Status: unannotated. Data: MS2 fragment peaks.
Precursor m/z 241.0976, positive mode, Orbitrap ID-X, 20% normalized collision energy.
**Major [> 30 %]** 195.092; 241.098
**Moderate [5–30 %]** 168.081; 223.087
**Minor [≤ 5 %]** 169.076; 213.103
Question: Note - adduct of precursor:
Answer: [M+H]+
Question: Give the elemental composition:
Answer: C14H12N2O2
Question: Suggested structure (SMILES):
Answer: Nc1ccc(C=Cc2cccc(C(=O)O)n2)cc1
